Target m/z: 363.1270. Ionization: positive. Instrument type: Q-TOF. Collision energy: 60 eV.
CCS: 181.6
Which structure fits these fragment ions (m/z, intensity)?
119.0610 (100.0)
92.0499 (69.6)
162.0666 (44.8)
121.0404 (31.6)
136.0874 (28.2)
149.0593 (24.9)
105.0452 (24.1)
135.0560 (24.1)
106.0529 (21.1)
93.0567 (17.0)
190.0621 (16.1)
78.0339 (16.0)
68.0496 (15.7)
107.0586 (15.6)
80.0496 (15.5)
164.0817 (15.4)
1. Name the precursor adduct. [M+H]+
2. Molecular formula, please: C17H16F2N4O3
3. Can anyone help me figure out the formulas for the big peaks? 164.0817 C8H10N3O+; 162.0666 C8H8N3O+; 136.0874 C7H10N3+; 107.0586 C6H7N2+; 106.0529 C6H6N2+; 105.0452 C6H5N2+; 92.0499 C6H6N+
4. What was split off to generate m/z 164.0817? C9H7F2NO2
5. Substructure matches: urea, benzene ring, furan, pyrazole
6. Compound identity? 1-{[3-(difluoromethoxy)phenyl]methyl}-3-[3-(furan-2-yl)-1-methyl-1H-pyrazol-5-yl]urea
7. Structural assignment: c1ccc(-c2cc(NC(=O)NCc3cccc(OC(F)F)c3)n(C)n2)o1
